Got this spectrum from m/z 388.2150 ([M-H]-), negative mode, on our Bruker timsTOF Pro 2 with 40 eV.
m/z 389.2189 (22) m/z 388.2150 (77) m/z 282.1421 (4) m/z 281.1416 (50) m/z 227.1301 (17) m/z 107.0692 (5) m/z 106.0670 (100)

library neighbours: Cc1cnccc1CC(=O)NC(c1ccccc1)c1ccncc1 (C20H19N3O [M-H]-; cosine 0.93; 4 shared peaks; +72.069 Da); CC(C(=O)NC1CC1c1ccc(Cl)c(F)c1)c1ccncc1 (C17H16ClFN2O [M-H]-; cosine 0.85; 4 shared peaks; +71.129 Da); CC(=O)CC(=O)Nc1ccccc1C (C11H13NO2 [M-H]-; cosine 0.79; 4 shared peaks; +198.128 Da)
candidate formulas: C23H27N5O (+1.8 ppm), C11H31N7O8 (-2.9 ppm), C13H30F3N7OS (+9.8 ppm); 46 CHNOPSFCl formulas within 10 ppm
formula: C23H27N5O
smiles: CN(CCC(=O)Nc1cccc(-c2nnc3n2CCCCC3)c1)c1ccccc1
name: 3-[methyl(phenyl)amino]-N-(3-{5H,6H,7H,8H,9H-[1,2,4]triazolo[4,3-a]azepin-3-yl}phenyl)propanamide
